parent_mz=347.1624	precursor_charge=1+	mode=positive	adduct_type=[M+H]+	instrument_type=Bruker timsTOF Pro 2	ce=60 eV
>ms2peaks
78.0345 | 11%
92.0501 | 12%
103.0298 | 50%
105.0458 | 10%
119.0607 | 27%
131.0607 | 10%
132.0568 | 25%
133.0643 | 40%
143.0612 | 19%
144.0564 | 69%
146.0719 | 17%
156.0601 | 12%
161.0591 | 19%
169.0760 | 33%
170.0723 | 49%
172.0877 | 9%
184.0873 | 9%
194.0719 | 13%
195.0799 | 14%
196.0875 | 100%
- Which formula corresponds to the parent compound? C19H18N6O
- Substructures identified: methoxy, nitrile, pyridine, pyrrolidine, imidazole
- What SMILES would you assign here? C1(c2nc(-c3cccnc3)c[nH]2)CC(OC)CN1c1ncccc1C#N
- Title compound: 2-[(2S,4R)-4-methoxy-2-[4-(pyridin-3-yl)-1H-imidazol-2-yl]pyrrolidin-1-yl]pyridine-3-carbonitrile
